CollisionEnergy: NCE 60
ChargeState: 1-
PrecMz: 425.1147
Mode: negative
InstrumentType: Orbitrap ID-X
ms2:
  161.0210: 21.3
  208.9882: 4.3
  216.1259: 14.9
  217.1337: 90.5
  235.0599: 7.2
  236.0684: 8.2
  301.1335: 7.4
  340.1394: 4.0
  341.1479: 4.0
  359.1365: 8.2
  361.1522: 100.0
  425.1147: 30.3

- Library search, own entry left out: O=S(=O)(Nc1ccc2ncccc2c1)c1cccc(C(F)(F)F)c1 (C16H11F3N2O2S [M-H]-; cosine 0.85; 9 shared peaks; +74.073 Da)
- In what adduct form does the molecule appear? [M-H]-
- Candidate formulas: C11H28Cl2N6O5S (+0.2 ppm), C20H21F3N2O3S (-1.2 ppm), C20H27ClN2O2S2 (+4.1 ppm), C17H23ClN6O3S (-5.0 ppm); 128 CHNOPSFCl formulas within 5 ppm
- Composition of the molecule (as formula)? C20H21F3N2O3S
- Structure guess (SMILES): O=C(c1ccc(NS(=O)(=O)c2cccc(C(F)(F)F)c2)cc1)N1CCCCCC1
